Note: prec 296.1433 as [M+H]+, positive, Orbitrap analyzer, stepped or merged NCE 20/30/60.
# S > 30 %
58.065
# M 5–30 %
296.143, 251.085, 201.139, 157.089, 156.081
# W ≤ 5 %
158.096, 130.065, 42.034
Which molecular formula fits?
C14H21N3O2S
Write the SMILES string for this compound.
CNS(=O)(=O)Cc1ccc2[nH]cc(CCN(C)C)c2c1
Name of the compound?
sumatriptan
